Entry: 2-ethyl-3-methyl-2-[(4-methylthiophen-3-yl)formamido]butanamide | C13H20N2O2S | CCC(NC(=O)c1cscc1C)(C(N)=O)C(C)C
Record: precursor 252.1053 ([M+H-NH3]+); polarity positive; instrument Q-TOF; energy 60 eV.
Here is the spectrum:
strong (>30%): 97.011 [C5H5S+] 125.006 [C6H5OS+]
medium (5-30%): 68.979
weak (<5%): 70.995 99.007
